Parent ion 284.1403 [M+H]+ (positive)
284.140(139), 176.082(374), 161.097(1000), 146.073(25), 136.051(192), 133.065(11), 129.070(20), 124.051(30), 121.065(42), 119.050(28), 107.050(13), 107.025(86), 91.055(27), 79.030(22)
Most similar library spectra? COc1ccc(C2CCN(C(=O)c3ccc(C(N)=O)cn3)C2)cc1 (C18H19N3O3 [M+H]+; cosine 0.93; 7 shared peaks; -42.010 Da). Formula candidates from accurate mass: C16H17N3O2 (+3.3 ppm), C11H18ClN7 (+6.4 ppm), C11H15F2N7 (-9.5 ppm); 20 CHNOPSFCl formulas within 10 ppm. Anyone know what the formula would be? C16H17N3O2. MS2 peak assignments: 176.082 C9H10N3O+; 161.097 C11H13O+; 136.051 C6H6N3O+. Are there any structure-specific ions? 91.055 = benzyl/tropylium. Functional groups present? amide; methoxy; benzene ring; pyrrolidine. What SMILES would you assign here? COc1ccc(C2CCN(C(=O)c3cnccn3)C2)cc1. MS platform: Bruker timsTOF Pro 2. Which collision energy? 20 eV. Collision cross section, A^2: 168.2.
